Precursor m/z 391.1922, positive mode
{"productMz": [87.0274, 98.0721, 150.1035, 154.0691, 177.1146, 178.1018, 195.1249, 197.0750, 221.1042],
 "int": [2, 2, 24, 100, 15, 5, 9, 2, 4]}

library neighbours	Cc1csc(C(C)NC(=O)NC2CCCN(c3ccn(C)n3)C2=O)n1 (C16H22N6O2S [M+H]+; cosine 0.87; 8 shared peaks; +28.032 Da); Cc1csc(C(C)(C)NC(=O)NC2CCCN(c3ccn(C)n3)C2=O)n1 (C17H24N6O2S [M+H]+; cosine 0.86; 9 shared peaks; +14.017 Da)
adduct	[M+H]+
neutral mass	390.1838
formula	C18H26N6O2S
fragments	221.1042 C10H13N4O2+; 195.1249 C9H15N4O+; 177.1146 C9H13N4+; 154.0691 C8H12NS+; 150.1035 C8H12N3+
smiles	Cc1nc(C(C)(C)NC(=O)NC2CCCN(c3ccn(C)n3)C2=O)sc1C
name	3-[2-(4,5-dimethyl-1,3-thiazol-2-yl)propan-2-yl]-1-[1-(1-methyl-1H-pyrazol-3-yl)-2-oxopiperidin-3-yl]urea
instrument	Bruker timsTOF Pro 2
collision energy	40 eV
ccs	197.3
